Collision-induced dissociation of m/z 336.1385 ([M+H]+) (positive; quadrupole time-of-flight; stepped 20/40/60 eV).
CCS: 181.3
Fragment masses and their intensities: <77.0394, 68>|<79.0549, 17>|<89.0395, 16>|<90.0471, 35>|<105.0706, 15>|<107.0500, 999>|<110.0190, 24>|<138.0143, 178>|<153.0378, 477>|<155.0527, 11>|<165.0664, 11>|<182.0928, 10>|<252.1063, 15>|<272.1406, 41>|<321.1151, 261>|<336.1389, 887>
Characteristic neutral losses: CH3 (a methyl radical) to 321.1151
Determine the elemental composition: C16H21N3O3S
Enter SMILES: C1CC(CNCc2ccc(S(C)=O)cc2)OC1c1nc(C)no1
Name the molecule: [(4-methanesulfinylphenyl)methyl]({[(2R,5S)-5-(3-methyl-1,2,4-oxadiazol-5-yl)oxolan-2-yl]methyl})amine
